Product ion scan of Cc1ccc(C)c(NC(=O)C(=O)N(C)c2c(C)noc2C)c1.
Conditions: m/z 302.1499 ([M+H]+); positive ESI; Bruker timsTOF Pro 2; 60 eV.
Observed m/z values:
strong (>30%): 77.039 [C6H5+] 79.055 103.055 [C8H7+] 105.070 [C8H9+] 113.072 [C5H9N2O+] 120.081 [C8H10N+]
medium (5-30%): 86.060 91.055 [C7H7+] 93.071 [C7H9+] 98.048 112.064 [C5H8N2O+] 123.056 [C6H7N2O+] 125.035 155.082 [C7H11N2O2+]
weak (<5%): 80.050 [C5H6N+] 82.065 85.077 [C4H9N2+] 95.061 [C5H7N2+] 104.063 [C8H8+] 108.032 [C5H4N2O+]
CCS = 176.1
